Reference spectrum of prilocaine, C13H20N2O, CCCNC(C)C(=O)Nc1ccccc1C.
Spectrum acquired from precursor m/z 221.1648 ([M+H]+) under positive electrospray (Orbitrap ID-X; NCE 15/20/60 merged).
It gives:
<m_z>41.0387 43.0543 44.0495 86.0961 221.1649</m_z>
<int>0.038 0.041 0.290 1.000 0.133</int>
<label>"C3H5+" "C3H7+" "C2H6N+" "C5H12N+" "C13H21N2O+"</label>
